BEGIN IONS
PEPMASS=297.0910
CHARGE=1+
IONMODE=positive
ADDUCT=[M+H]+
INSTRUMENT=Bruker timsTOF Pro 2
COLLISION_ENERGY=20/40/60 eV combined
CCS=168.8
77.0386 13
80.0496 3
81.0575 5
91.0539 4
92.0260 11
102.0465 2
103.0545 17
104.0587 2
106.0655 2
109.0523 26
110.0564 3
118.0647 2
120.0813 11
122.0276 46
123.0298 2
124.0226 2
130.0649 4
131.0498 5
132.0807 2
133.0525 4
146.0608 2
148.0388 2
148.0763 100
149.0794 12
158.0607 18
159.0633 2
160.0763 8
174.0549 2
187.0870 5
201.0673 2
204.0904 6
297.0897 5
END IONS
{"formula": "C13H16N2O4S", "smiles": "C#CCOc1cccc(NC(=O)CNS(=O)(=O)CC)c1", "name": "2-ethanesulfonamido-N-[3-(prop-2-yn-1-yloxy)phenyl]acetamide"}
